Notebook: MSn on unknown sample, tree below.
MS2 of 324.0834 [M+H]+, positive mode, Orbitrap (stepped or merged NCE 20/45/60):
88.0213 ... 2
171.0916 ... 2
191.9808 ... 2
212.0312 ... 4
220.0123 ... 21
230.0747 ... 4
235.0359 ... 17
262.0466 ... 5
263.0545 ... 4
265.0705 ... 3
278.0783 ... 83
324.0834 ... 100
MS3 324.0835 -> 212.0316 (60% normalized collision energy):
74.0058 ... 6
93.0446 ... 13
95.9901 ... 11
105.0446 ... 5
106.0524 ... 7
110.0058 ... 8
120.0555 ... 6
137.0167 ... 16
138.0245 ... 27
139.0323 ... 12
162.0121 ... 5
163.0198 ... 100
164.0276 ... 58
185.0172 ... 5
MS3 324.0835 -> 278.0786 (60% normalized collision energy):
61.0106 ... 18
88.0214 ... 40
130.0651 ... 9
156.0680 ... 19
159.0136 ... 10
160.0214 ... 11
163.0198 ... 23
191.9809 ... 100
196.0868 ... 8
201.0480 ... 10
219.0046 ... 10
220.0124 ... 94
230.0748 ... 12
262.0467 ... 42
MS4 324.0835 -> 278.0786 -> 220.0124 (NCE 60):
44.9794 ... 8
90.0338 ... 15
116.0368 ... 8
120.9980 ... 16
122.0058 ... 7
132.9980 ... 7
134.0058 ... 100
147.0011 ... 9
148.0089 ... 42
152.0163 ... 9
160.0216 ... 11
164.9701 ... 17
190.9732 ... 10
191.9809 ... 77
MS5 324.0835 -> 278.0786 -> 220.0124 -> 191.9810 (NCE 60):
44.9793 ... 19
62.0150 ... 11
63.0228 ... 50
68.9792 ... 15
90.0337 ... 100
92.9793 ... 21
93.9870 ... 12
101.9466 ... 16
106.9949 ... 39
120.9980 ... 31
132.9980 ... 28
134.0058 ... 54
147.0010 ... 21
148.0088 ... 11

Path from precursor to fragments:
C14H18N3O2S2+ -(CH2O2)-> C13H16N3S2+ -(C3H8N)-> C10H8N2S2+ -(C2H4)-> C8H4N2S2+
Molecular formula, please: C14H17N3O2S2. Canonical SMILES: S(C)c1nc(N(C)CC(=O)O)c2c3c(sc2n1)CCCC3.
